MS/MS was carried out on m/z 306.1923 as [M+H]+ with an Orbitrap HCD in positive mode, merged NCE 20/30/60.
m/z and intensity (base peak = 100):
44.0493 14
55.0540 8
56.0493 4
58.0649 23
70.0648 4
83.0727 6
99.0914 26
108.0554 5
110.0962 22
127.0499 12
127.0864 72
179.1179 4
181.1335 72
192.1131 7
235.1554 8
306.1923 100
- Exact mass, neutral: 305.1852
- m/z 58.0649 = C3H8N+
- Molecular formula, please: C15H23N5O2
- Sum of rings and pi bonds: 7
- Which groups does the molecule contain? amide; lactam; tertiary amine; piperidine; imidazole
- What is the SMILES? CN1CCC(N2CCC(NC(=O)c3cn(C)cn3)CC2)C1=O
